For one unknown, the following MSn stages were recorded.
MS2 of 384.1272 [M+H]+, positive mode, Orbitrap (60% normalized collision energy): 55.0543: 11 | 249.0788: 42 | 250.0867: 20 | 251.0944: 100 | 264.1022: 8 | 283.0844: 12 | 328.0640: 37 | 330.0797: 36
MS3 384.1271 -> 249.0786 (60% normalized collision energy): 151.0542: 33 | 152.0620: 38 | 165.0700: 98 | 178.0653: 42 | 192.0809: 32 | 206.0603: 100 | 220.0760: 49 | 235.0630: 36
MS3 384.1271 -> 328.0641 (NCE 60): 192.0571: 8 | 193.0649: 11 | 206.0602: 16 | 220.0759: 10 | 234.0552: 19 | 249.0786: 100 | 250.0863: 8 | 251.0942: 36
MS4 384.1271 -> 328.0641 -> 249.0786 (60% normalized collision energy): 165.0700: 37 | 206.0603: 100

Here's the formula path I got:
C21H22NO4S+ -(C5H11O2S)-> C16H11NO2+
C21H22NO4S+ -(C4H8)-> C17H14NO4S+ -(CH3O2S)-> C16H11NO2+
FORMULA: C21H21NO4S
NAME: Trotabresib
SMILES: C1CC1COc1ccc(S(C)(=O)=O)cc1-c1cn(C)c(=O)c2ccccc12
